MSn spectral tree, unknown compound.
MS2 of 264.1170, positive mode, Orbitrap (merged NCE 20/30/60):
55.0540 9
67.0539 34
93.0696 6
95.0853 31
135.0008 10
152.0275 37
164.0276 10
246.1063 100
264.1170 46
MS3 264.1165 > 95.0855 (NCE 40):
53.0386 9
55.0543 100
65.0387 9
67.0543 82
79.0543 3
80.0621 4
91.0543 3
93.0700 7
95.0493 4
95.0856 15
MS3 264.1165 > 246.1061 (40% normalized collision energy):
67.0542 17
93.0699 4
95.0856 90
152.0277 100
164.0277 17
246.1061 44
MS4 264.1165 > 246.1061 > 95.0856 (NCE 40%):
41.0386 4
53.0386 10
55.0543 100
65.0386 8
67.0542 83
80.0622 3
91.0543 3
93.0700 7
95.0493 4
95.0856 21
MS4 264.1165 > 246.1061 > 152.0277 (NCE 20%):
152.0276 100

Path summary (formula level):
C13H18N3OS+ -(C6H7N3OS)-> C7H11+
C13H18N3OS+ -(H2O)-> C13H16N3S+ -(C6H5N3S)-> C7H11+
C13H18N3OS+ -(H2O)-> C13H16N3S+ -(C7H10)-> C6H6N3S+
- Which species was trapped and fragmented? [M+H]+
- Formula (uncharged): C13H17N3OS
- In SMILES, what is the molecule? OC1(CNc2ncnc3sccc23)CCCCC1
